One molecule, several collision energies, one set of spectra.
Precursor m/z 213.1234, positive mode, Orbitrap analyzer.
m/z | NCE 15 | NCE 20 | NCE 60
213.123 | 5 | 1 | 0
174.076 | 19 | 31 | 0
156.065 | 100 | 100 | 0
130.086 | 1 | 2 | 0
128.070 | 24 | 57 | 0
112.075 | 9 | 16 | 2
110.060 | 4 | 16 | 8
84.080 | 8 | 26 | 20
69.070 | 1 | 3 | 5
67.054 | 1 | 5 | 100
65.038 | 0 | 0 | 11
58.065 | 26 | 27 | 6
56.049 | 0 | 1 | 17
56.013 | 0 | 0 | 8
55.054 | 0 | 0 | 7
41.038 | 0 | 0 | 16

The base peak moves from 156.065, C7H10NO3+, at the lowest energy to 67.054, C5H7+, at the highest.
1. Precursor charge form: [M+H]+
2. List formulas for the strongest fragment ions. 156.065 C7H10NO3+, 128.070 C6H10NO2+, 112.075 C6H10NO+, 110.060 C6H8NO+, 84.080 C5H10N+, 67.054 C5H7+, 65.038 C5H5+, 58.065 C3H8N+
3. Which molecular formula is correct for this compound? C10H16N2O3
4. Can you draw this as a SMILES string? O=C(O)C1CCN(C(=O)NC2CC2)CC1
5. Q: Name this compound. 1-(cyclopropylcarbamoyl)piperidine-4-carboxylic acid
